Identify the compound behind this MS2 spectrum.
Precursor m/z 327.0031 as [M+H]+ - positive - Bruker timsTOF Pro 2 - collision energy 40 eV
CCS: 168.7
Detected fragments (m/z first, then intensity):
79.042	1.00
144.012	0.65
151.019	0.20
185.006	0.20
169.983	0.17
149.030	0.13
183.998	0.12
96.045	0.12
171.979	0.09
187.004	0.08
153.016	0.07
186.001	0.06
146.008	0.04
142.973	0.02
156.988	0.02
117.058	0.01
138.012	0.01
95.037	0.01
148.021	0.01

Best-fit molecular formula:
C13H11ClN2O2S2
Translate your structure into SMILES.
c1cc(Cl)cc2c1SCCN2S(=O)(=O)c1cccnc1
